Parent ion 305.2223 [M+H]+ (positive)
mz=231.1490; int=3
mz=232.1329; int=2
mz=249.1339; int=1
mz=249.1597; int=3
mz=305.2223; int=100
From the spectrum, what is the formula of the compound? C18H28N2O2
Which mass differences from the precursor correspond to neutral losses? C4H8 (butene) to 249.1597
Structure, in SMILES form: CC(C)(C)NC(=O)C1CCN(CCCOc2ccccc2)C1
Instrument: Orbitrap ID-X
Collision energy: NCE 20%
